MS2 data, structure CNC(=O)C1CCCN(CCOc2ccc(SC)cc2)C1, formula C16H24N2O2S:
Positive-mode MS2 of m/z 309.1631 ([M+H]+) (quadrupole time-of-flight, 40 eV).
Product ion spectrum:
abundant (>30%):
82.065 [C5H8N+] 83.073 [C5H9N+] 84.081 [C5H10N+] 96.081 [C6H10N+] 110.097 [C7H12N+] 111.104 [C7H13N+] 139.022 [C7H7OS+] 210.095 [C11H16NOS+] 250.126 [C14H20NOS+]
less abundant (5-30%):
120.057 [C8H8O+] 167.053 [C9H11OS+] 169.134 [C9H17N2O+]
Ion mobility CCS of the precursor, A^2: 179.2
